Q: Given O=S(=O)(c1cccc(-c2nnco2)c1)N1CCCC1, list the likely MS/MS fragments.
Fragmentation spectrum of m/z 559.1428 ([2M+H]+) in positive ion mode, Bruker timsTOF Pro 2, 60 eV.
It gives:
"280.0751","1.00"(C12H14N3O3S+) "70.0656","0.37"(C4H8N+) "145.0402","0.26"(C8H5N2O+) "105.0337","0.21" "238.0547","0.11" "90.0346","0.08" "77.0385","0.05"(C6H5+) "174.0684","0.05" "145.0579","0.05" "163.0854","0.03".
CCS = 215.9
